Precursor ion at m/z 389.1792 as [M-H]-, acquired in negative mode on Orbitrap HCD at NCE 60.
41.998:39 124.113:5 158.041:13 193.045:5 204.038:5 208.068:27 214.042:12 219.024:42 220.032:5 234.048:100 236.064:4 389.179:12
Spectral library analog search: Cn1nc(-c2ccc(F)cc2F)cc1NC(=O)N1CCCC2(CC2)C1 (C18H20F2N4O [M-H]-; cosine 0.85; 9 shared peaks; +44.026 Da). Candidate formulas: C20H24F2N4O2 (-0.7 ppm), C21H28FN2O2P (-2.0 ppm), C24H32Cl2 (-4.2 ppm); 47 CHNOPSFCl formulas within 5 ppm. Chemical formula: C20H24F2N4O2. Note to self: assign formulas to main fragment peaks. 208.068 C10H8F2N3-; 204.038 C10H4F2N3-; 158.041 C10H5FN-; 124.113 C8H14N-; 41.998 CNO-. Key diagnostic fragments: 41.998 = cyanate. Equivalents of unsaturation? 10. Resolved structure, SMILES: Fc1cc(F)ccc1-c1cc(NC(=O)N2CCCC3(CCOCC3)C2)n(C)n1.
